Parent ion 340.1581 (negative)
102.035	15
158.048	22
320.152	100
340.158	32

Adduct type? [M-H]-
Formula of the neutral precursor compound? C18H20FN5O
What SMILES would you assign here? Cn1cc(CN2CC(F)CC2CNC(=O)c2ccc(C#N)cc2)cn1
MS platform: Bruker timsTOF Pro 2
Collision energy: 20/40/60 eV combined
Collision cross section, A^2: 192.3
